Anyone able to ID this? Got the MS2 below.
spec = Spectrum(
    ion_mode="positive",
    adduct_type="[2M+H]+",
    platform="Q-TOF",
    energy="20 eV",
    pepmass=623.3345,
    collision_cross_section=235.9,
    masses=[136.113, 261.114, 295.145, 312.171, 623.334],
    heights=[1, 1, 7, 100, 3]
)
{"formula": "C18H21N3O2", "groups": "amide; urea; benzene ring", "smiles": "NC(=O)c1cccc(CNC(=O)NCCCc2ccccc2)c1"}
